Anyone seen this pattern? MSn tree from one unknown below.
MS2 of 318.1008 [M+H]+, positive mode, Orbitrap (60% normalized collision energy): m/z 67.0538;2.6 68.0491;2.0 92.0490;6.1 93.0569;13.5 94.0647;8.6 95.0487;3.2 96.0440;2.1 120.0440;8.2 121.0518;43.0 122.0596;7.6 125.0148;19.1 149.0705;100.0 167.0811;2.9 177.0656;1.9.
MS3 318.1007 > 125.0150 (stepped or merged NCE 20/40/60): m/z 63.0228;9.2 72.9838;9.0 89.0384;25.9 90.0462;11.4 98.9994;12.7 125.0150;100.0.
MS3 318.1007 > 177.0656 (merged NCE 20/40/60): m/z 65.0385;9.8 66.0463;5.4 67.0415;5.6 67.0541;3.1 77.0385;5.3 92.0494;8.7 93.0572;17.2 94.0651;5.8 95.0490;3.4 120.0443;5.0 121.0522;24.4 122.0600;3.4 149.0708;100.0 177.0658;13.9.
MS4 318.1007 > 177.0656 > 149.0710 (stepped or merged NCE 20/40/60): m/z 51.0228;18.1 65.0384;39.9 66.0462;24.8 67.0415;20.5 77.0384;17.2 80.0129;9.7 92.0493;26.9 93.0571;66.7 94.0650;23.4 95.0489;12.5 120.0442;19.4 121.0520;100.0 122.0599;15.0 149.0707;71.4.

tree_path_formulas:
C16H17ClN3O2+ -(C9H11N3O2)-> C7H6Cl+
C16H17ClN3O2+ -(C7H8ClN)-> C9H9N2O2+ -(CO)-> C8H9N2O+
1. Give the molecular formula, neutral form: C16H16ClN3O2
2. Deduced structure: O=C(Cn1nc(C2CC2)ccc1=O)NCc1ccc(Cl)cc1
